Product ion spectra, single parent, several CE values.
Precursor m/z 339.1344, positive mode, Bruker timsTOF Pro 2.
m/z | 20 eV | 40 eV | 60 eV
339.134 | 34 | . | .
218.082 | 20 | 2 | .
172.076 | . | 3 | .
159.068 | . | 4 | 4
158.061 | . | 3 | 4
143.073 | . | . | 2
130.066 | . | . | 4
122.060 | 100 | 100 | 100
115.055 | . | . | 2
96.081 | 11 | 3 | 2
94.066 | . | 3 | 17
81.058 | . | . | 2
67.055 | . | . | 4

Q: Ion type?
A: [M+H]+
Q: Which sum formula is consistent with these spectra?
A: C19H18N2O4
Q: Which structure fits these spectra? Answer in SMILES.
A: Cc1cc(C(=O)Nc2ccc(OCC(=O)O)c3ccccc23)c(C)[nH]1
Q: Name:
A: 2-{[4-(2,5-dimethyl-1H-pyrrole-3-amido)naphthalen-1-yl]oxy}acetic acid
